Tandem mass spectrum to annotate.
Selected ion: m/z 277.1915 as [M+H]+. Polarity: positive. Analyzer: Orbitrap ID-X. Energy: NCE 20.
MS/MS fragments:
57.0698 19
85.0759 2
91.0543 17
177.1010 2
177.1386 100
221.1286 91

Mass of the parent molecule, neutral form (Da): 276.1838. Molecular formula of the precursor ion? C16H25N2O2+. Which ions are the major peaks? 221.1286 C12H17N2O2+, 177.1386 C11H17N2+, 91.0543 C7H7+, 57.0698 C4H9+. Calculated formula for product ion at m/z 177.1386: C11H17N2+. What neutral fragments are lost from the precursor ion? C4H8 (butene) to 221.1286, C5H8O2 (C5H8O2 (Boc group as isobutene + CO2)) to 177.1386. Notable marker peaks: 91.0543 = benzyl/tropylium; 57.0698 = butyl cation. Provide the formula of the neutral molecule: C16H24N2O2. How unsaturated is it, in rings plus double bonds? 6. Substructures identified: tertiary amine; carbamate; benzene ring; piperazine. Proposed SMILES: CC(C)(C)OC(=O)N1CCN(Cc2ccccc2)CC1.
